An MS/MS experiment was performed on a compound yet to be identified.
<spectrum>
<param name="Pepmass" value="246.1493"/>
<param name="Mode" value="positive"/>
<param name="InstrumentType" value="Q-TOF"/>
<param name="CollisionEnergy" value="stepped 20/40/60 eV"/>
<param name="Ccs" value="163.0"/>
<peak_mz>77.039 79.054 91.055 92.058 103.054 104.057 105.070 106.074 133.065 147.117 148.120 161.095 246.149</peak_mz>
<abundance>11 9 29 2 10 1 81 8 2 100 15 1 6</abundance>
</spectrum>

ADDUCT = [M+H-NH3]+
FORMULA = C15H22N2O2
GROUPS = amide, benzene ring
SMILES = CC(C)Cc1ccc(CC(=O)N(C)CC(N)=O)cc1
